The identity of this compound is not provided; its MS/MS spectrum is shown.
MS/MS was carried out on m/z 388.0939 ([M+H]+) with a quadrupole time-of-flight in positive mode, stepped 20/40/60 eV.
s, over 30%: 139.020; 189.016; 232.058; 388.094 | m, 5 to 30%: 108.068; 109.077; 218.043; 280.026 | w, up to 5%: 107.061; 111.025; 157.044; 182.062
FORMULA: C16H16F3N3O3S
NAME: 4-[4-(difluoromethoxy)-3-fluorobenzoyl]-3-(1-methyl-1H-pyrazol-4-yl)-1lambda4-thiomorpholin-1-one
SMILES: Cn1cc(C2CS(=O)CCN2C(=O)c2ccc(OC(F)F)c(F)c2)cn1
